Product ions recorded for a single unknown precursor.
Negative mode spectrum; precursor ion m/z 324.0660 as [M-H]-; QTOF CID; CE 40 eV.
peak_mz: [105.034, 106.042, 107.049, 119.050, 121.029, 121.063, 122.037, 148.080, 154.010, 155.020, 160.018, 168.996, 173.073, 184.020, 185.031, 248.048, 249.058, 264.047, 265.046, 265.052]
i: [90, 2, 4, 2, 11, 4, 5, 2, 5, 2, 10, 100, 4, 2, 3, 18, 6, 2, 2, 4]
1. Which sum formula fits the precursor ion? C13H14N3O5S-
2. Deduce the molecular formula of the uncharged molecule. C13H15N3O5S
3. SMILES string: COc1ccc(CC(=O)O)cc1S(=O)(=O)Nc1cnn(C)c1
